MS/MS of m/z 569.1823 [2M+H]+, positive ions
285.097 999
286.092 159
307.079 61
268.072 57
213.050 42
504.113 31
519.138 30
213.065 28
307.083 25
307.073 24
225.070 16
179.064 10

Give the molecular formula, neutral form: C12H11F3N4O. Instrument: Bruker timsTOF Pro 2. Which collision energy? 20 eV. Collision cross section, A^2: 214.1.
